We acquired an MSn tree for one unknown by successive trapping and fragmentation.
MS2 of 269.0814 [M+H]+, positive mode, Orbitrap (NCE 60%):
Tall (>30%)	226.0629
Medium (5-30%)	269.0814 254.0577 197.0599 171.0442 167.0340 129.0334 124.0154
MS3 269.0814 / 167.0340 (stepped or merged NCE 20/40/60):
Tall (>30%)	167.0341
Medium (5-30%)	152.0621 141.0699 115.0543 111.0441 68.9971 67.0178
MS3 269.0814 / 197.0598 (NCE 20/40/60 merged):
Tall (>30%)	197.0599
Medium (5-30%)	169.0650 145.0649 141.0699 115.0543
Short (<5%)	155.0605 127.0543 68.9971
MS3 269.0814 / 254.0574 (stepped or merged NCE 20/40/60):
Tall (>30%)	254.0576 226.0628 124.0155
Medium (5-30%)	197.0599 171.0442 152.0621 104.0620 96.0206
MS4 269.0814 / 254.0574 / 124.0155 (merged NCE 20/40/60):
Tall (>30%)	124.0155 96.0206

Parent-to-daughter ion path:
C16H13O4+, minus CH3 gives C15H10O4+
Q: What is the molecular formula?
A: C16H12O4
Q: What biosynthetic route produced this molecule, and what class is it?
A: Shikimates and Phenylpropanoids / Flavonoids
Q: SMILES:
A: COc1cc(O)c2c(=O)cc(-c3ccccc3)oc2c1
Q: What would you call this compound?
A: Tectochrysin
Q: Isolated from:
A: Kaempferia parviflora, Alpinia oxyphylla, Boesenbergia rotunda and others
